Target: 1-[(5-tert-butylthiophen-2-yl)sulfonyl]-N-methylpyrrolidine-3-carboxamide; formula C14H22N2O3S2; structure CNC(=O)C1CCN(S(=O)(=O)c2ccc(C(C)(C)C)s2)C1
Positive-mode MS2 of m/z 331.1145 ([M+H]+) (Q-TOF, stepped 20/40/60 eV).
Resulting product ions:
191.0492/100
331.1152/32 C14H23N2O3S2+
220.1161/29
127.0581/19 C7H11S+
111.0922/18 C6H11N2+
203.0201/17 C8H11O2S2+
267.1531/16
300.0731/13 C13H18NO3S2+
